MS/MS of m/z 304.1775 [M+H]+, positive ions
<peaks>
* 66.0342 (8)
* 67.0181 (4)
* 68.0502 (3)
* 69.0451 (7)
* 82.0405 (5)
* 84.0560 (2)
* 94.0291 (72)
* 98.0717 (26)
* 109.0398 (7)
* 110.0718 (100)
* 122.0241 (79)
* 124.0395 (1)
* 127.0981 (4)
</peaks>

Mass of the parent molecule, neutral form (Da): 303.1695
Which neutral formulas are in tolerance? C10H24F3N5S (-0.8 ppm), C15H21N5O2 (+2.3 ppm), C13H26N3O3P (-3.1 ppm), C10H22ClN9 (+5.1 ppm); 14 CHNOPSFCl formulas within 10 ppm
What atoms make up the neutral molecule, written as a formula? C15H21N5O2
What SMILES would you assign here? CC(C)COc1ncccc1C(=O)NCCc1nncn1C
MS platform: Bruker timsTOF Pro 2
Collision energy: 60 eV
Collision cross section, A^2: 175.5
